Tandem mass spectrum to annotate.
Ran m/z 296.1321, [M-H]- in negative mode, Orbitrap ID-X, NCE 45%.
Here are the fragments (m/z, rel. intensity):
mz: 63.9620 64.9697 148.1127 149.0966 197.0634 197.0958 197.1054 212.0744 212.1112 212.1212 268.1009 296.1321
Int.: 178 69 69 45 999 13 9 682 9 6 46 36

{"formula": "C15H23NO3S", "smiles": "C1(O)(CNS(=O)(=O)c2ccc(C(C)(C)C)cc2)CCC1"}
